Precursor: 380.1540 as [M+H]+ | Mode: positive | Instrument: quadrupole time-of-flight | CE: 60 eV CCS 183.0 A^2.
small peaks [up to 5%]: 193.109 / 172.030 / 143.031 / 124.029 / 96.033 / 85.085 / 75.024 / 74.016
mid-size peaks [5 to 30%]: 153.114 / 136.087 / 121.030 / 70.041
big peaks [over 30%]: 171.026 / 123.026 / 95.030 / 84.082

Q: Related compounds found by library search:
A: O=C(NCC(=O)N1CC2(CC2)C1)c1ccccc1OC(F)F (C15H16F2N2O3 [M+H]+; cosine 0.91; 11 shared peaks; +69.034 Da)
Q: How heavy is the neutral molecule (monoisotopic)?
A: 379.1456
Q: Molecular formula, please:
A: C17H19F2N5O3
Q: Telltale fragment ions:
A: 84.082 = tetrahydropyridinium (piperidine type)
Q: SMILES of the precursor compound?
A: O=C(NCC(=O)N1CCCCC1c1nc[nH]n1)c1ccccc1OC(F)F
